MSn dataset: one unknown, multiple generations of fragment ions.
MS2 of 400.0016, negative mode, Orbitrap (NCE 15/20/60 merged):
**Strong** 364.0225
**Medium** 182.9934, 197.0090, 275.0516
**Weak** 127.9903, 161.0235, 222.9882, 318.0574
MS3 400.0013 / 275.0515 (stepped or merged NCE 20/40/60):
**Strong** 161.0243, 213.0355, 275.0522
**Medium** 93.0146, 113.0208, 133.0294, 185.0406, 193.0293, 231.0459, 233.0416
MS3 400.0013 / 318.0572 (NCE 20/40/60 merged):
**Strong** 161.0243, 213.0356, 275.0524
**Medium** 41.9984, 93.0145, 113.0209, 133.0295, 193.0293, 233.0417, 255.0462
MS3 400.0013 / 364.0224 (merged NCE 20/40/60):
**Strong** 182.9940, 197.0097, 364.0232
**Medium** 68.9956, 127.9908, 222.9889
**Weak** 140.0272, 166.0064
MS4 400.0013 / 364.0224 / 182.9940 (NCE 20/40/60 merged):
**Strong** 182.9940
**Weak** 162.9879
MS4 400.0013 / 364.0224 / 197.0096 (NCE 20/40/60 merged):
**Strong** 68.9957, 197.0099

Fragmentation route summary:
C14H12Cl3F3N3O-, minus ClH gives C14H11Cl2F3N3O-, minus C9H8ClNO gives C5H3ClF3N2-
C14H12Cl3F3N3O-, minus ClH gives C14H11Cl2F3N3O-, minus C8H6ClNO gives C6H5ClF3N2-
1. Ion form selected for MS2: [M+Cl]-
2. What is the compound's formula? C14H12Cl2F3N3O
3. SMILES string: C(=O)(Cn1nc(C(F)(F)F)c(Cl)c1C)Nc1cccc(C)c1Cl
